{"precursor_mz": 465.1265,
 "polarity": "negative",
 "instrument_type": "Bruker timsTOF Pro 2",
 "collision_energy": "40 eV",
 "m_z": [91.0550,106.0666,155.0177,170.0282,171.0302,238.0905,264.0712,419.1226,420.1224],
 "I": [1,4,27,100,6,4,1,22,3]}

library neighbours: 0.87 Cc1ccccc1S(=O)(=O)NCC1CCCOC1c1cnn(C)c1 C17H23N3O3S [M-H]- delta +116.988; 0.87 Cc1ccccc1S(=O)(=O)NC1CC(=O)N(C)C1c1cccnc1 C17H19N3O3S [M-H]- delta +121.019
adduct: [M+HCOO]-
candidate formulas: C21H25ClN2O3S (+2.0 ppm), C16H19F3N4O6 (+6.3 ppm), C16H34ClO4PS2 (-9.9 ppm); 214 CHNOPSFCl formulas within 10 ppm
formula: C21H25ClN2O3S
smiles: Cc1ccc(S(=O)(=O)N2CCC(C(=O)NC(C)c3ccc(Cl)cc3)CC2)cc1
